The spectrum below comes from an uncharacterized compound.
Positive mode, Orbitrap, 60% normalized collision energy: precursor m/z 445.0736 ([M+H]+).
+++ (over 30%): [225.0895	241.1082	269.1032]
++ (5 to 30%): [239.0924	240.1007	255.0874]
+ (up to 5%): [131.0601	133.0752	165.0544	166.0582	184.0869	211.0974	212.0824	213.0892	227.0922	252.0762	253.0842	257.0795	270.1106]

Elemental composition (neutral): C20H17ClN4O4S. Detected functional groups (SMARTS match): methoxy, aniline nitrogen, sulfonamide, benzene ring, imidazole, aryl chloride. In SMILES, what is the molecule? COc1ccc2nc(-c3ccc(OC)c(NS(=O)(=O)c4ccccc4Cl)c3)cn2n1.
